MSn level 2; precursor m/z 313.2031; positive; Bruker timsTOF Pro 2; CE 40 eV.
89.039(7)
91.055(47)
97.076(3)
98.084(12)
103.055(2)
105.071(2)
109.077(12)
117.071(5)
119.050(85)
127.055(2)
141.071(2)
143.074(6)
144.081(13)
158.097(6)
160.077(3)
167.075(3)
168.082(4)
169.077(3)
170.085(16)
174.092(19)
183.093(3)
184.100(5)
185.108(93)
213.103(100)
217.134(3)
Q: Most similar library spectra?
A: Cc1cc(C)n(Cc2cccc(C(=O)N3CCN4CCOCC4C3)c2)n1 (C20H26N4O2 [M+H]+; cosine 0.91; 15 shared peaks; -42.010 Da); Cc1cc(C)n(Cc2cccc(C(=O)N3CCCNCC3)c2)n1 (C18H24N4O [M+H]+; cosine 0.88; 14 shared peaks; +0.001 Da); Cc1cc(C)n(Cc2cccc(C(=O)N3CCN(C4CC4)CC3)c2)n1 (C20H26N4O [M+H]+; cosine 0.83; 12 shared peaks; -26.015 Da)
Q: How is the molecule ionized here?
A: [M+H]+
Q: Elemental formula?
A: C18H24N4O
Q: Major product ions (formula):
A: 213.103 C13H13N2O+, 185.108 C12H13N2+, 174.092 C11H12NO+, 170.085 C11H10N2+, 144.081 C10H10N+, 119.050 C8H7O+, 98.084 C5H10N2+, 91.055 C7H7+
Q: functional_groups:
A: amide, secondary amine, benzene ring, piperazine, pyrazole
Q: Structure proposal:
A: Cc1cc(C)n(Cc2cccc(C(=O)N3CCNC(C)C3)c2)n1
